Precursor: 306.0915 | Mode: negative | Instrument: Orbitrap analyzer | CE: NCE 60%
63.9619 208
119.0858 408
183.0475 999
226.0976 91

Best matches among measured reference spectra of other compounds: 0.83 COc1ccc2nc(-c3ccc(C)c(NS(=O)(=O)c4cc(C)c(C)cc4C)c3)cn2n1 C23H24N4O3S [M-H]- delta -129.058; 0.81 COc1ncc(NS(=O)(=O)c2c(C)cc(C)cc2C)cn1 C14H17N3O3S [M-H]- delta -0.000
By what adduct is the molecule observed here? [M-H]-
Possible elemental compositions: C13H19ClFNO4 (+0.4 ppm), C14H17N3O3S (-0.9 ppm), C14H14F5NO (-2.5 ppm), C11H15F2N3O5 (+2.6 ppm); 26 CHNOPSFCl formulas within 5 ppm
Write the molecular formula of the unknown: C14H17N3O3S
Candidate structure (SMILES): O=S(=O)(NCc1ccc(-c2ccco2)nc1)N1CCCC1
